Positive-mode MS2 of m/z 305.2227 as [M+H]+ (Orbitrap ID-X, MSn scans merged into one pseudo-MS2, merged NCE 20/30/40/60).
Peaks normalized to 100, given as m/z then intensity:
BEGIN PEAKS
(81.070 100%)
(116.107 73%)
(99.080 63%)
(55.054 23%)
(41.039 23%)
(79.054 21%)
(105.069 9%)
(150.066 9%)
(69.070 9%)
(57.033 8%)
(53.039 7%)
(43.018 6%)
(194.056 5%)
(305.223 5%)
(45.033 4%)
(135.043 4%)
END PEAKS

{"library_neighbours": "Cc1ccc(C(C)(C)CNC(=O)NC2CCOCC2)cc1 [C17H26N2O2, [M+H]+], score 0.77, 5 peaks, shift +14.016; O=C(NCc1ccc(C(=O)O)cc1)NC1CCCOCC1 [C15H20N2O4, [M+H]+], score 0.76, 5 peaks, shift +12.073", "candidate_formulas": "C18H28N2O2 (+1.1 ppm), C13H29ClN6 (+3.9 ppm), C16H33O3P (-4.3 ppm); 6 CHNOPSFCl formulas within 5 ppm", "formula": "C18H28N2O2", "precursor_ion": "C18H29N2O2+", "smiles": "C1CCC(NC(=O)NCC(C)(C)c2ccccc2C)CCO1"}
